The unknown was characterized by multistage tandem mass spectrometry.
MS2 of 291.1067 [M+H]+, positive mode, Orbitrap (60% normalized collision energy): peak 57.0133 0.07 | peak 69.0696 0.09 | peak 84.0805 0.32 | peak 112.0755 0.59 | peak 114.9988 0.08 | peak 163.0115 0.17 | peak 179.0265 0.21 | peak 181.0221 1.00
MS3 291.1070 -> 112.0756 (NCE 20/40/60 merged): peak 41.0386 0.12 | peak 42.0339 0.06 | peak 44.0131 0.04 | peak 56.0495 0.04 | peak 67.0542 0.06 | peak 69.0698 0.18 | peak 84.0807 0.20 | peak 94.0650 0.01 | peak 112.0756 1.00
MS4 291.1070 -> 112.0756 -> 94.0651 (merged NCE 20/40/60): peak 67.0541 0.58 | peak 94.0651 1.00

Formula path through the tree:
C11H14F3N4O2+ -(C5H4F3N3O)-> C6H10NO+ -(H2O)-> C6H8N+
Question: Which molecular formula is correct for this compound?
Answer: C11H13F3N4O2
Question: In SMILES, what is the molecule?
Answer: NC(=O)C1CCCN(C(=O)c2cc(C(F)(F)F)[nH]n2)C1
